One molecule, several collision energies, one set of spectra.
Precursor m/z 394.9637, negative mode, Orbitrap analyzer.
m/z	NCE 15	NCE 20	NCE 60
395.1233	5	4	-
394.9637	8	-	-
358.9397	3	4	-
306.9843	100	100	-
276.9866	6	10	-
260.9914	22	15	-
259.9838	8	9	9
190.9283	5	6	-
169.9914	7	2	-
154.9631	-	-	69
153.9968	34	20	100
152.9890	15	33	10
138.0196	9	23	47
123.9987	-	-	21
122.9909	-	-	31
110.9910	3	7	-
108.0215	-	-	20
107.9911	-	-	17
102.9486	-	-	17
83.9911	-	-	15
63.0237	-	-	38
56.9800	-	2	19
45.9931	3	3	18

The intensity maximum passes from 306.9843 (C12H7N2O4S2-) at low energy to 153.9968 (C6H4NO2S-) at high energy.
- Ion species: [M-H]-
- Composition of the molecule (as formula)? C14H8N2O8S2
- Structure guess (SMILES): O=C(O)c1cc(SSc2ccc([N+](=O)[O-])c(C(=O)O)c2)ccc1[N+](=O)[O-]
